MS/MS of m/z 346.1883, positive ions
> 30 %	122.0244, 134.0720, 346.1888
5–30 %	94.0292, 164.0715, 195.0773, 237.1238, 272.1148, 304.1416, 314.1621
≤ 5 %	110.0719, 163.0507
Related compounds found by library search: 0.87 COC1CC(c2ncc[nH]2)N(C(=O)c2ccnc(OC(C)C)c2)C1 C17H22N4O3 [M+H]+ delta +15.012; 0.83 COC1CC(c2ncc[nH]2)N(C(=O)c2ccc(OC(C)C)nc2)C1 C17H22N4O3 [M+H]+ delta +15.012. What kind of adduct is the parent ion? [M+H]+. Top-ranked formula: C17H23N5O3. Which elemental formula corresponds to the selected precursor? C17H24N5O3+. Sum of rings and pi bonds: 9. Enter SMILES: COC1CC(c2nc(C)n[nH]2)N(C(=O)c2ccnc(OC(C)C)c2)C1. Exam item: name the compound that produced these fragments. 4-[(2S,4R)-4-methoxy-2-(3-methyl-1H-1,2,4-triazol-5-yl)pyrrolidine-1-carbonyl]-2-(propan-2-yloxy)pyridine. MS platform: Bruker timsTOF Pro 2. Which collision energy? stepped 20/40/60 eV. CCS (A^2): 190.1.
